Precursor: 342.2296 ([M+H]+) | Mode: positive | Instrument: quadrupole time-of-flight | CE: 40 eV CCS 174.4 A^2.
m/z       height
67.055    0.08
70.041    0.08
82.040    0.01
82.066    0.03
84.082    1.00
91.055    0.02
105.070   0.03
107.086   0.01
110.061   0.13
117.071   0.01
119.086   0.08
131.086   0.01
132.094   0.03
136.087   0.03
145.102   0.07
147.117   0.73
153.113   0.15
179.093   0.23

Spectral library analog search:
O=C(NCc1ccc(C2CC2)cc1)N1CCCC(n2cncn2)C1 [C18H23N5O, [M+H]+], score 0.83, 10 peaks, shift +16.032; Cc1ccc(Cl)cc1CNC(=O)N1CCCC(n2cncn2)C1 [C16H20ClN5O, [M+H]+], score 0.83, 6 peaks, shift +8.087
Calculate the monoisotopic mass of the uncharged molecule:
341.2216
Possible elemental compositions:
C19H27N5O (+2.2 ppm), C17H32N3O2P (-2.6 ppm), C18H32ClN3O (-3.1 ppm), C13H29F2N5O3 (-4.5 ppm), C14H27F4N5 (+6.1 ppm); 17 CHNOPSFCl formulas within 10 ppm
Write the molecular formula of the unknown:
C19H27N5O
MS2 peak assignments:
179.093 C8H11N4O+, 153.113 C7H13N4+, 147.117 C11H15+, 119.086 C9H11+, 110.061 C6H8NO+, 84.082 C5H10N+, 70.041 C2H4N3+, 67.055 C5H7+
Which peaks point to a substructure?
84.082 = tetrahydropyridinium (piperidine type)
Rings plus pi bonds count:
9
Annotated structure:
Cc1cc(C)c(CCNC(=O)N2CCC(n3cncn3)CC2)c(C)c1
